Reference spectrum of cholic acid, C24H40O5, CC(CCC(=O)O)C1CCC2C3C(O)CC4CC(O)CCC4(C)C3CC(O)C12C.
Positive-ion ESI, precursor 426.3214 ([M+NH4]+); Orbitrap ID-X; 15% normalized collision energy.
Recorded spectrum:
Intense (>30%): 355.2626 / 373.2732
Moderate (5-30%): 391.2812 / 426.3208
